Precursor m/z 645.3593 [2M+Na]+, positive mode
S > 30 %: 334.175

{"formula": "C15H25N3O4", "fragments": "334.175 C15H25N3NaO4+", "rdbe": "5", "instrument": "Bruker timsTOF Pro 2", "collision_energy": "40 eV", "ccs": "246.0"}
